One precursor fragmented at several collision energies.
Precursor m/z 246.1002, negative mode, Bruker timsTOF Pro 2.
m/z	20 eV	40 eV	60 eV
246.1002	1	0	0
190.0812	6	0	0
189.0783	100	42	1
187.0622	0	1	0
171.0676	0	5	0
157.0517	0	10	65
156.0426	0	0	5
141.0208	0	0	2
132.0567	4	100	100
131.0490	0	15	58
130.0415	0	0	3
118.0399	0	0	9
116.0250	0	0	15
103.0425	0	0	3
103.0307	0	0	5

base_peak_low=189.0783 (C9H9N4O-); base_peak_high=132.0567 (C7H6N3-)
ADDUCT	[M-H]-
FRAGMENTS	189.0783 C9H9N4O-; 157.0517 C8H5N4-; 132.0567 C7H6N3-; 116.0250 C6H2N3-
FORMULA	C11H13N5O2
SMILES	CNC(=O)N(C)C(=O)c1cnc2[nH]nc(C)c2c1
